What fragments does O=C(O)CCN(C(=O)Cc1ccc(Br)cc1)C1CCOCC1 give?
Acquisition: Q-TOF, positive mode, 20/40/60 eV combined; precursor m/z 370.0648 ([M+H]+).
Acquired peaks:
```
174.113	1.000
168.965	0.922
267.997	0.423
114.091	0.395
102.056	0.279
286.009	0.262
370.065	0.214
352.052	0.202
90.055	0.089
84.044	0.077
```
